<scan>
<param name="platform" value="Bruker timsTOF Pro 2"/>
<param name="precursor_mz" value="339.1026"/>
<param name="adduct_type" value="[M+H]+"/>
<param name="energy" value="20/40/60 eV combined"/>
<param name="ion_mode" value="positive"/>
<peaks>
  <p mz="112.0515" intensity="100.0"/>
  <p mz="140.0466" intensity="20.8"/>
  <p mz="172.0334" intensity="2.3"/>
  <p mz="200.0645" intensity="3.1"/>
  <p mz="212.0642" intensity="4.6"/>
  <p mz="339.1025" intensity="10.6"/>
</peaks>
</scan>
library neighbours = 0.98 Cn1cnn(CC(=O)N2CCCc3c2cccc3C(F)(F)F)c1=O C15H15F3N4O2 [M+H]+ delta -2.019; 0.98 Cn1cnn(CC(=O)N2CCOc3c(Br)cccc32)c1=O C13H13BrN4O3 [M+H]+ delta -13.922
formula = C15H16ClFN4O2
smiles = Cc1c(F)cc(Cl)c2c1CCCN2C(=O)Cn1ncn(C)c1=O
